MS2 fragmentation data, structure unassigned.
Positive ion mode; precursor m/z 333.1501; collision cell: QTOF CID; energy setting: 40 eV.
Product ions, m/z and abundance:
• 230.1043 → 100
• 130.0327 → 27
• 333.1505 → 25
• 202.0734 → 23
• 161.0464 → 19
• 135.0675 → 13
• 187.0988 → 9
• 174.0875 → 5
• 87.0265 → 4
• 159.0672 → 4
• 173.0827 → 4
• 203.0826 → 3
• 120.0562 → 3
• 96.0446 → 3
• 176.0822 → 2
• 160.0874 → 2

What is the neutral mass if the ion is [M+H]+? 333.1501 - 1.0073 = 332.1428 Da.
Taking C15H20N6OS from the 55 candidates at 10 ppm (+2.7 ppm error, RDBE 9).
Identify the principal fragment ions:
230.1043 C11H12N5O+, loss of C4H9NS
202.0734 C9H8N5O+, loss of C6H13NS
187.0988 C10H11N4+, loss of C5H10N2OS
135.0675 C6H7N4+, loss of C9H14N2OS
130.0327 C5H8NOS+, loss of C10H13N5
Explained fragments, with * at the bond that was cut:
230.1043 *C(=O)N1CCC(Nc2ccc3nccn3n2)C1
187.0988 *CCC(C*)Nc1ccc2nccn2n1
135.0675 *Nc1ccc2nccn2n1
130.0327 *C(=O)N1CCSCC1
It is N-{imidazo[1,2-b]pyridazin-6-yl}-1-(thiomorpholine-4-carbonyl)pyrrolidin-3-amine, C15H20N6OS; SMILES string O=C(N1CCSCC1)N1CCC(Nc2ccc3nccn3n2)C1.
Spatial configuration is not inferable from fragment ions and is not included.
